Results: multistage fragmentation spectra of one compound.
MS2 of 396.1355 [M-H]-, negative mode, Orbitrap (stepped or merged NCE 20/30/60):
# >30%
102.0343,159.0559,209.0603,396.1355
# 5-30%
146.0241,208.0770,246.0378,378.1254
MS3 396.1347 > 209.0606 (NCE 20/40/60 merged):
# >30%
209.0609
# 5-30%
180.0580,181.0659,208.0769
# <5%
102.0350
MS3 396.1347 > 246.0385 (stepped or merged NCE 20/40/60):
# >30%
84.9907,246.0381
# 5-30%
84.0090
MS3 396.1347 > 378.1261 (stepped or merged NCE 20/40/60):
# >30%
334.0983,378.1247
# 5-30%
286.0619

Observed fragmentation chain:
C24H18N3O3- -(C10H9N3O)-> C14H9O2-
C24H18N3O3- -(H2O)-> C24H16N3O2-
1. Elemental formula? C24H19N3O3
2. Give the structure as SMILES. Cn1nc(CNC(=O)c2ccccc2C(=O)c2ccccc2)c2ccccc2c1=O
